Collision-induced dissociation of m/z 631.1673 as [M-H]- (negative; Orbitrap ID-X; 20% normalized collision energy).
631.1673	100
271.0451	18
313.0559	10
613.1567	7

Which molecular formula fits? C30H32O15
Biosynthetic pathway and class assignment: Terpenoids; Monoterpenoids
Translate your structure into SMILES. CC12CC3(O)OC(O1)C1(COC(=O)c4ccccc4)C3CC21OC1OC(COC(=O)c2cc(O)c(O)c(O)c2)C(O)C(O)C1O
Record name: galloylpaeoniflorin
